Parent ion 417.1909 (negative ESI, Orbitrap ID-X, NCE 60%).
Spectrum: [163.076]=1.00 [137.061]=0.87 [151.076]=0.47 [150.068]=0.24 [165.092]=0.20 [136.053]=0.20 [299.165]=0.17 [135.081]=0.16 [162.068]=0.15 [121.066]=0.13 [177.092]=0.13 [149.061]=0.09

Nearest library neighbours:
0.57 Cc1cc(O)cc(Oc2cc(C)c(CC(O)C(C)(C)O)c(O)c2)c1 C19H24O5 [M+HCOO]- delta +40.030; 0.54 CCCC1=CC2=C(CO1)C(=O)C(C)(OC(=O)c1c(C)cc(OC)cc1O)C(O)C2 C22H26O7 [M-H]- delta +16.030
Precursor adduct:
[M+HCOO]-
Formula:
C22H28O5
Interpreted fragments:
299.165 C19H23O3-, 165.092 C10H13O2-, 163.076 C10H11O2-, 151.076 C9H11O2-, 150.068 C9H10O2-, 137.061 C8H9O2-, 136.053 C8H8O2-, 135.081 C9H11O-
2D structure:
CC1CC2C3CCC4=CC(=O)C=CC4(C)C3C(=O)CC2(C)C1(O)C(=O)CO
What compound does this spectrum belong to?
meprednisone
